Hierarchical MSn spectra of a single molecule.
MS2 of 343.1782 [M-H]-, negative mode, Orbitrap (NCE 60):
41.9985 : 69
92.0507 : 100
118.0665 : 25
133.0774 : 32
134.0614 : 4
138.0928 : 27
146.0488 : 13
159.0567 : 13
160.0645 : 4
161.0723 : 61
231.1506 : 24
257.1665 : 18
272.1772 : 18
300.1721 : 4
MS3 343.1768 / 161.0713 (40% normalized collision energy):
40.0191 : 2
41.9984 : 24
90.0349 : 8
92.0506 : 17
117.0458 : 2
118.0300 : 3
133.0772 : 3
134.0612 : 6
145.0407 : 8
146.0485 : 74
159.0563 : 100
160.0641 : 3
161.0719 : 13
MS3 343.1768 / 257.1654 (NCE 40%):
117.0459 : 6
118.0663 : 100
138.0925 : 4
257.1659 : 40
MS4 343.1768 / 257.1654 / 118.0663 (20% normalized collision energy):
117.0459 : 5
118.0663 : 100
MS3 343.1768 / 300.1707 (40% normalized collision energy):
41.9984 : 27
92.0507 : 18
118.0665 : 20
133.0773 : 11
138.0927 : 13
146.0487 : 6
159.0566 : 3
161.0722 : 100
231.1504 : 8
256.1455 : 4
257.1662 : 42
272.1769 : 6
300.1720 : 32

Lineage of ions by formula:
C18H23N4O3-, minus C9H14N2O2 gives C9H9N2O-
C18H23N4O3-, minus C2H2N2O2 gives C16H21N2O-, minus C8H13NO gives C8H8N-
C18H23N4O3-, minus CHNO gives C17H22N3O2-
formula: C18H24N4O3
smiles: CC1(c2cccc(NC(=O)CCC3CCNCC3)c2)NC(=O)NC1=O
